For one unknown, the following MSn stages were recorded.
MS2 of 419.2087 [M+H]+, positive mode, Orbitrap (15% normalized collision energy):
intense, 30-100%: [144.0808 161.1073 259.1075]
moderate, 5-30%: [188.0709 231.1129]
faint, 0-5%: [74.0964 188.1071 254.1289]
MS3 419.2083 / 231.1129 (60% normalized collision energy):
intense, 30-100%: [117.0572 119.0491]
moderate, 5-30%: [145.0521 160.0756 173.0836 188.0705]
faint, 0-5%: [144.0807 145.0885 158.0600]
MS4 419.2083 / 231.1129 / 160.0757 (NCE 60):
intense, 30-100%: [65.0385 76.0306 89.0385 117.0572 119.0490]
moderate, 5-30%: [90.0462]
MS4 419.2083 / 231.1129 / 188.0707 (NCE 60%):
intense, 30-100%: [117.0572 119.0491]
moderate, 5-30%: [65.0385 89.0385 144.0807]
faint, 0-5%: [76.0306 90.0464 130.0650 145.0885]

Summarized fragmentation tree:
C24H27N4O3+, minus C11H12N2O gives C13H15N2O2+, minus C3H5NO gives C10H10NO+
C24H27N4O3+, minus C11H12N2O gives C13H15N2O2+, minus C2H5N gives C11H10NO2+
Question: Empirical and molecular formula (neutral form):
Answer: C24H26N4O3
Question: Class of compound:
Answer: Organic acids and derivatives > Carboxylic acids and derivatives
Question: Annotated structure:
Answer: C(C)(NC(=O)c1cc2cc(OC)ccc2n1C)C(=O)NCCc1c[nH]c2ccccc12
